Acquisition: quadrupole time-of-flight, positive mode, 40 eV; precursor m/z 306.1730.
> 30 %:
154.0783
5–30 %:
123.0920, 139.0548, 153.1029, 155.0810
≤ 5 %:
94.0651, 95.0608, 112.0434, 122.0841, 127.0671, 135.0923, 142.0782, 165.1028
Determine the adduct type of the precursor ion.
[M+H]+
Possible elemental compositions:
C14H27NO4S (-1.2 ppm), C15H20FN5O (+1.8 ppm), C14H24FNO5 (+6.1 ppm); 17 CHNOPSFCl formulas within 10 ppm
Empirical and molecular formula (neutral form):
C15H20FN5O
Identify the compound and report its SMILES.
Cn1nccc1C1OCCC1CNc1ncnc(CC)c1F
Proposed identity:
6-ethyl-5-fluoro-N-{[(2R,3S)-2-(1-methyl-1H-pyrazol-5-yl)oxolan-3-yl]methyl}pyrimidin-4-amine
